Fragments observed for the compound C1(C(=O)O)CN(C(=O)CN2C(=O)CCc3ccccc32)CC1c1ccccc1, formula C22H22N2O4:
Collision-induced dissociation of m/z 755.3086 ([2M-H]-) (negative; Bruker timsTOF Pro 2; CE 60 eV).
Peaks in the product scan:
Mz 117.0710 Int 86 "C9H9-"
Mz 159.0941 Int 2 "C10H11N2-"
Mz 160.0757 Int 4 "C10H10NO-"
Mz 185.0720 Int 95 "C11H9N2O-"
Mz 190.0878 Int 62 "C11H12NO2-"
Mz 203.0831 Int 69 "C11H11N2O2-"
Mz 333.1608 Int 8 "C21H21N2O2-"
Mz 377.1495 Int 100 "C22H21N2O4-"
